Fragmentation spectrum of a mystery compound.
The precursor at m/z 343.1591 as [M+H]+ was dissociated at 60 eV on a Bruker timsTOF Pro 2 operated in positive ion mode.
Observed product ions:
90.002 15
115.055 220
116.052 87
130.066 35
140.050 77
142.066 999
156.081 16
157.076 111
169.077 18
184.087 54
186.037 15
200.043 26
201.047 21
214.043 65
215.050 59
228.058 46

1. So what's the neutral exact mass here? 342.1514
2. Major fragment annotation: 228.058 C12H10N3S+, 214.043 C11H8N3S+, 184.087 C11H10N3+, 116.052 C5H10NS+
3. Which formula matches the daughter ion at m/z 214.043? C11H8N3S+
4. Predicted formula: C18H22N4OS
5. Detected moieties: amide, thioether, benzene ring, pyridine
6. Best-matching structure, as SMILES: CCC(CC)NC(=O)CSc1nnc2cc(C)c3ccccc3n12
